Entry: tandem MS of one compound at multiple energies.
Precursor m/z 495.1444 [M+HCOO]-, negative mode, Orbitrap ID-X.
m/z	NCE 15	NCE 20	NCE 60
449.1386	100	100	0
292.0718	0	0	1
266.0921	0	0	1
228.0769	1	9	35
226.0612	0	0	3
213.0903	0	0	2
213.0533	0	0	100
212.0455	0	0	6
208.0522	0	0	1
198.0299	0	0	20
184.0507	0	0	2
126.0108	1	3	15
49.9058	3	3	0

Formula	C24H23ClN4O3
Name	N-(3-CHLOROPHENYL)-1-(3-CYANO-6,7-DIMETHOXYQUINOLIN-4-YL)PIPERIDINE-4-CARBOXAMIDE
Smiles	COc1cc2ncc(C#N)c(N3CCC(C(=O)Nc4cccc(Cl)c4)CC3)c2cc1OC
